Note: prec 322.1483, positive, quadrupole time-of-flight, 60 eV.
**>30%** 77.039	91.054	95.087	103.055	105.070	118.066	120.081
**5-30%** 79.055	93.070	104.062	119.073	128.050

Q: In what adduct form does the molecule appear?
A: [M+H]+
Q: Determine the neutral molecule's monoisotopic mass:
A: 321.1399
Q: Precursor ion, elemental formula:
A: C17H24NO3S+
Q: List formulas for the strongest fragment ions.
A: 120.081 C8H10N+; 105.070 C8H9+; 103.055 C8H7+; 95.087 C7H11+; 77.039 C6H5+
Q: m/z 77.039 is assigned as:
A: C6H5+
Q: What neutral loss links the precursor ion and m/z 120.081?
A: C9H14O3S
Q: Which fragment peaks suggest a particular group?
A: 91.054 = benzyl/tropylium, 77.039 = phenyl
Q: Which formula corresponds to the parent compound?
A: C17H23NO3S
Q: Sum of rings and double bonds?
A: 7
Q: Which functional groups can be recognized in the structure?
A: amide; benzene ring
Q: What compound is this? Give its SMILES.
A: Cc1c(CS(C)(=O)=O)cccc1NC(=O)CC1=CCCCC1
